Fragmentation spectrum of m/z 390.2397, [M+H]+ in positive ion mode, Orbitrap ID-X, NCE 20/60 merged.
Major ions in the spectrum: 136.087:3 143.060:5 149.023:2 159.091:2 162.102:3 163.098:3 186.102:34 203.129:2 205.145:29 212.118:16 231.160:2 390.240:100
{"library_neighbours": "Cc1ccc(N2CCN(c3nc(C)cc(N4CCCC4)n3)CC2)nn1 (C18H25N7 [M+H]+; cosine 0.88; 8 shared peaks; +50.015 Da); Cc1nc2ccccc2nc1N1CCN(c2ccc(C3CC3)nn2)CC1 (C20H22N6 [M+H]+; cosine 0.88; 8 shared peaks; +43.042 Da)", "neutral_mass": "389.2328", "candidate_formulas": "C16H34F3N3O2S (+0.1 ppm), C22H27N7 (-1.0 ppm), C20H36ClNO4 (-2.2 ppm), C11H29F2N9O4 (+3.5 ppm); 22 CHNOPSFCl formulas within 5 ppm", "formula": "C22H27N7", "rdbe": "13", "smiles": "Cc1cc(N2CCN(c3nc4ccccc4nc3C)CC2)nc(N2CCCC2)n1"}
